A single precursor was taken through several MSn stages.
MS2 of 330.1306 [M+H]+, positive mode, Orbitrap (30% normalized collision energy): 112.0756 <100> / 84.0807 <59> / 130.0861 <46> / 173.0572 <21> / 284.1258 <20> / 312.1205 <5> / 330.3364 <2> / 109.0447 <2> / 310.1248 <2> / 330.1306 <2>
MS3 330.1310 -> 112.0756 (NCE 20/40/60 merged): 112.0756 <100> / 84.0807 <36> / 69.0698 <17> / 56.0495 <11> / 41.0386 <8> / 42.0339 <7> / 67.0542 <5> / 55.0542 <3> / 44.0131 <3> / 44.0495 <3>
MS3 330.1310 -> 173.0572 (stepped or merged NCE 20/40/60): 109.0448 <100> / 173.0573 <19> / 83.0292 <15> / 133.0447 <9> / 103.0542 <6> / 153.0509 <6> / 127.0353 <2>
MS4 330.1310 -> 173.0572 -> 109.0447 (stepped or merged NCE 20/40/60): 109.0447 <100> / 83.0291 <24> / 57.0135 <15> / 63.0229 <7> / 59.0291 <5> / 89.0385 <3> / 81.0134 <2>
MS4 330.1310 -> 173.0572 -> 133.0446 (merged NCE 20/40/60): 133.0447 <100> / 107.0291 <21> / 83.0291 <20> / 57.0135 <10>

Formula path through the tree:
C16H19F3NO3+ -(C10H9F3O2)-> C6H10NO+
C16H19F3NO3+ -(C7H11NO3)-> C9H8F3+ -(F2H2)-> C9H6F+
Question: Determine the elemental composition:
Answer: C16H18F3NO3
Question: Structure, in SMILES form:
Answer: O=C(O)C1CCCN(C(=O)CC(c2ccccc2)C(F)(F)F)C1
